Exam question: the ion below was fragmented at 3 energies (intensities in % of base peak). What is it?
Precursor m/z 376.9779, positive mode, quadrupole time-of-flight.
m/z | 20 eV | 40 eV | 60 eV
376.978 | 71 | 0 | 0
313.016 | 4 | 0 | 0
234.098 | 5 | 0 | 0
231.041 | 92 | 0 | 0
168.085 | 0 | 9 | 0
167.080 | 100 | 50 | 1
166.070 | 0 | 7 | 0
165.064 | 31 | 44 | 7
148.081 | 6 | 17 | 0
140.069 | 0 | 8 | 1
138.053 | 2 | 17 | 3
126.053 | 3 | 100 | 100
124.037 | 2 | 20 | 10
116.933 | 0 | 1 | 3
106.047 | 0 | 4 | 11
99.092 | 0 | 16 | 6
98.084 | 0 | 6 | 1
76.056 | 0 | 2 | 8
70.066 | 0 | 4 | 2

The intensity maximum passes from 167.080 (C6H10F3N2+) at low energy to 126.053 (C4H7F3N+) at high energy.
1. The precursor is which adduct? [M+H]+
2. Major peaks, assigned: 231.041 C6H10F3N2O2S+, 167.080 C6H10F3N2+, 165.064 C6H8F3N2+, 148.081 C6H10F2N2+, 138.053 C5H7F3N+, 126.053 C4H7F3N+, 124.037 C4H5F3N+, 106.047 C4H6F2N+
3. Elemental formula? C10H12BrF3N2O3S
4. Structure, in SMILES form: O=S(=O)(c1ccc(Br)o1)N1CCN(CC(F)(F)F)CC1
